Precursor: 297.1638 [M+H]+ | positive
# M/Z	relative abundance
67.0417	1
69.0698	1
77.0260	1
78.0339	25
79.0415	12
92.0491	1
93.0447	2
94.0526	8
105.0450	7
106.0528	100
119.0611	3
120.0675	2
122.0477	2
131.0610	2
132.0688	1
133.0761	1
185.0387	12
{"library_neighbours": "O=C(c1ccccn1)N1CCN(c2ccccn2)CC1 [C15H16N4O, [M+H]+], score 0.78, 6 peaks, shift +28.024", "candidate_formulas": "C15H24N2O2S (+2.3 ppm), C12H22F2N2O4 (+5.9 ppm), C10H22F2N6S (-10.0 ppm); 23 CHNOPSFCl formulas within 10 ppm", "formula": "C15H24N2O2S", "fragments": "106.0528 C6H6N2+, 79.0415 C5H5N+, 78.0339 C5H4N+", "groups": "sulfone; pyridine", "name": "2-[2,3-bis(propan-2-yl)azetidin-1-yl]-5-methanesulfonylpyridine", "smiles": "CC(C)C1CN(c2ccc(S(C)(=O)=O)cn2)C1C(C)C", "instrument": "Bruker timsTOF Pro 2", "collision_energy": "60 eV", "ccs": "175.2"}
